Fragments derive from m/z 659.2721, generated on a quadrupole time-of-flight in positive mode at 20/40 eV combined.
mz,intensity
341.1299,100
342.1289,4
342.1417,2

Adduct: [2M+Na]+
Formula: C17H22N2O2S
Precursor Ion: C34H44N4NaO4S2+
